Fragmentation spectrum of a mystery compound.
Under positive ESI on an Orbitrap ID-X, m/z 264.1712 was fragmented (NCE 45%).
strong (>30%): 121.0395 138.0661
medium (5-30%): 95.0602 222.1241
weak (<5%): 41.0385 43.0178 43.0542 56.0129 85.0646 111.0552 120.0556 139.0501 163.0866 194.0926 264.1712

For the [M+H]+ case the neutral comes to 264.1712 - 1.0073 = 263.1639 Da.
5 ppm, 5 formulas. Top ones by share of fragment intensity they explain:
C7H21N9S -0.5 ppm, 19%
C14H21N3O2 +2.1 ppm, 100%
C11H22FN3O3 -2.3 ppm, 5%
C12H26NO3P -4.2 ppm, 5%
The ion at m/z 121.0395 discriminates the candidates: C14H21N3O2 gives C6H5N2O+, while C7H21N9S offers no subformula.
Scoring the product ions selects C14H21N3O2 (mass error +2.1 ppm, RDBE 6).
Explaining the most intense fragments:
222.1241 C11H16N3O2+, loss of propene (C3H6)
138.0661 C6H8N3O+, loss of C8H14O
121.0395 C6H5N2O+, loss of C8H17NO
95.0602 C5H7N2+, loss of C9H15NO2
85.0646 C5H9O+, loss of C9H13N3O
Formula C14H21N3O2 - structure CC(C)Nc1ccc(C(=O)NC2(C)CCOC2)cn1.
